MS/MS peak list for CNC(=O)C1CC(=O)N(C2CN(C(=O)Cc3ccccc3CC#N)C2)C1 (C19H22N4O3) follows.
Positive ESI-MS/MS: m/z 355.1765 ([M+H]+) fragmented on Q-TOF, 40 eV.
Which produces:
85.0754:8 86.0597:9 96.0810:30 98.0603:8 114.0553:25 122.0602:14 124.0761:14 126.0554:100 130.0657:49 140.0711:36 143.0818:10 152.0710:11 155.0824:18 169.0976:15 180.1138:19 181.0977:52 185.1081:10 198.1246:9 199.1080:68 213.1030:7
Collision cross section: 178.6
